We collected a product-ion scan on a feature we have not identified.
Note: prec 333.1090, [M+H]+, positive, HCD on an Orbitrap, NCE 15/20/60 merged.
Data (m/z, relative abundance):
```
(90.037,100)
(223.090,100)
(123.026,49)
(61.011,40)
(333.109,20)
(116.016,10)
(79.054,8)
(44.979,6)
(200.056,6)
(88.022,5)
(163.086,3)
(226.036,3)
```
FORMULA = C17H20N2OS2
SMILES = Cc1ccccc1NC(=O)N1CCSC(c2cccs2)CC1
